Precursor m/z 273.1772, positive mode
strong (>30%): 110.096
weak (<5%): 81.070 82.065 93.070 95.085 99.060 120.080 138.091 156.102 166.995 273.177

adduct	[M+H]+
formula	C14H22F2N2O
smiles	CC1(CNC(=O)C23CCCC2NCC3)CC(F)(F)C1
instrument	Orbitrap ID-X
collision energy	45% (normalized)
